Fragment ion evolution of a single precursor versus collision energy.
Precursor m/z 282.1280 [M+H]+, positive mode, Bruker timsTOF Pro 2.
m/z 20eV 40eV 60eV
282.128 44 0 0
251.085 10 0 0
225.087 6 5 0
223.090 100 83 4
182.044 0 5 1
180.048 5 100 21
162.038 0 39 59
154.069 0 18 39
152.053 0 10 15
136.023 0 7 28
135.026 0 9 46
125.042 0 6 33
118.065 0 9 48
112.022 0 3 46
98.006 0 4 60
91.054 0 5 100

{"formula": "C13H19N3O2S", "smiles": "CNC(=O)C(C)NC(=O)c1scnc1C1CCCC1"}
